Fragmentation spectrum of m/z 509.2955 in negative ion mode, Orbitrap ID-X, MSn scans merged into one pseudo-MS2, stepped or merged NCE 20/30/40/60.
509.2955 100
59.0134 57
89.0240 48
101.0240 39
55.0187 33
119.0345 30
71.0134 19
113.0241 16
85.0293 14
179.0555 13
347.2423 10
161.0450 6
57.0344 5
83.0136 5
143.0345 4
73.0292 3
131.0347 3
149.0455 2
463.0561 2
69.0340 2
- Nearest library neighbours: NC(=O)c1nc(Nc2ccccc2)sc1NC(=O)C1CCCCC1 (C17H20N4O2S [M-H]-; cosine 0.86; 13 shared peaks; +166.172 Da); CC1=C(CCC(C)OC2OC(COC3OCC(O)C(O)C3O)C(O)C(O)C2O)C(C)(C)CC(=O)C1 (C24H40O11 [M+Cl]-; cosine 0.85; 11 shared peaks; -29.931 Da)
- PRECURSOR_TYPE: [M-H]-
- Formulas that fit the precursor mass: C17H42F3N8O4P (+1.8 ppm), C24H46O11 (-2.4 ppm), C22H44F5N2O3P (+3.5 ppm), C26H44Cl2N6 (+4.6 ppm); 68 CHNOPSFCl formulas within 5 ppm
- Predicted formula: C24H46O11
- Assign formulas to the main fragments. 119.0345 C4H7O4-, 113.0241 C5H5O3-, 101.0240 C4H5O3-, 89.0240 C3H5O3-, 85.0293 C4H5O2-, 71.0134 C3H3O2-, 59.0134 C2H3O2-, 55.0187 C3H3O-
- So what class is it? Fatty Acyls / Fatty acyl glycosides
- Top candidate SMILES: CCCCCCCCCCCCOC1OC(CO)C(OC2OC(CO)C(O)C(O)C2O)C(O)C1O
